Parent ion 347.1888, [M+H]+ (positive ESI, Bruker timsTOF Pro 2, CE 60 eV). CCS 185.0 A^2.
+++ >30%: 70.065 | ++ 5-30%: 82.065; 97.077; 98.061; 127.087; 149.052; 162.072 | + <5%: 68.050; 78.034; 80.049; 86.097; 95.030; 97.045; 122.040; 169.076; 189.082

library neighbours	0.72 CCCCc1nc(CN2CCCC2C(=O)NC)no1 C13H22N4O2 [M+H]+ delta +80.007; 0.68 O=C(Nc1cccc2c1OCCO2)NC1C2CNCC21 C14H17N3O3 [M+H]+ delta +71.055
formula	C18H23FN4O2
fragments	149.052 C8H6FN2+; 82.065 C5H8N+; 70.065 C4H8N+
smiles	CC(C)(C)NC(=O)C1CCCN1Cc1nc(-c2ccccc2F)no1
